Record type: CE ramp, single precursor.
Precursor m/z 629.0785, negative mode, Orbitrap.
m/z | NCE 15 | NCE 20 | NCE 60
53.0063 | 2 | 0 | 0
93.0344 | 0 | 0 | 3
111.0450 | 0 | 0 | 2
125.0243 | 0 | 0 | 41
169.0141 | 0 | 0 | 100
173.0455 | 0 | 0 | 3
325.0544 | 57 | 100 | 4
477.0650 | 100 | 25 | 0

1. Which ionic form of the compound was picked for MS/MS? [M-H]-
2. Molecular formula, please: C28H22O17
3. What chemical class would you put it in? Depsides and depsidones
4. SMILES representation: c1(C(=O)Oc2cc(C(=O)OC3CC(C(=O)O)=CC(O)C3O)cc(O)c2O)cc(O)c(O)c(OC(=O)c2cc(O)c(O)c(O)c2)c1
